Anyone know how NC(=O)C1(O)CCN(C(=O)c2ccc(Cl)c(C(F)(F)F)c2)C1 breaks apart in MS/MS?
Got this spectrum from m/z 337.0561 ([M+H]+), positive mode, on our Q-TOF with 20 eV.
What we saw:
<mz>337.056 206.983 292.035 113.072 86.061 96.048</mz>
<rel_int>100 91 28 5 3 2</rel_int>
CCS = 170.7
